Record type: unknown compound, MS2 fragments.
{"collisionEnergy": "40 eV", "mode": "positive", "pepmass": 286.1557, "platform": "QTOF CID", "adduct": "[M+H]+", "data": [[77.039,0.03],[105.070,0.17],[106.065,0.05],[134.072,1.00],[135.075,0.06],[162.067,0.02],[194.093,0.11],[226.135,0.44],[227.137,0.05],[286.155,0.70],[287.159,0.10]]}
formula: C16H19N3O2
smiles: COC(=O)C1CCn2c(Cc3ccccc3C)nnc2C1
